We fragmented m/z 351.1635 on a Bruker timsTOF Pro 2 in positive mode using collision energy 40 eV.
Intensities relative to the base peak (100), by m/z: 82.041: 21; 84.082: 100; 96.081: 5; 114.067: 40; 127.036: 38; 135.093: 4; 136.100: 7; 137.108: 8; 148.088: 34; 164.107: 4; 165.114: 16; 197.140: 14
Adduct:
[M+H]+
Formula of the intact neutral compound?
C17H20F2N4O2
Connectivity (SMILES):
C(OC)c1n[nH]c(C2CCCCN2C(=O)Cc2cc(F)ccc2F)n1
